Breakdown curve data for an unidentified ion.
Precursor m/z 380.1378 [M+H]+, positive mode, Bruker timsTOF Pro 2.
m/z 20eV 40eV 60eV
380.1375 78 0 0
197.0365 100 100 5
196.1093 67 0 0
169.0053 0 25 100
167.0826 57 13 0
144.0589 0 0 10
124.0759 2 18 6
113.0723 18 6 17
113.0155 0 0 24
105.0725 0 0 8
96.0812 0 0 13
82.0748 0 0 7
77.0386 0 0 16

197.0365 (C10H10ClO2+) is most intense at low collision energy but is overtaken by 169.0053 (C8H6ClO2+) at high collision energy.
{"formula": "C18H22ClN3O4", "name": "N-[(9-chloro-3,4-dihydro-2H-1,5-benzodioxepin-7-yl)methyl]-8-oxo-2,7-diazaspiro[4.4]nonane-2-carboxamide", "smiles": "O=C1CC2(CCN(C(=O)NCc3cc(Cl)c4c(c3)OCCCO4)C2)CN1"}
